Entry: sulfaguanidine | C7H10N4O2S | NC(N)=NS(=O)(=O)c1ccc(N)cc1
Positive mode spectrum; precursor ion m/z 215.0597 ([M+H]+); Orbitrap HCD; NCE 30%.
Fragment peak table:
156.0112:100 60.0553:85 108.0441:72 92.0492:71 110.0598:8 65.0383:3 122.0017:2 43.0289:2
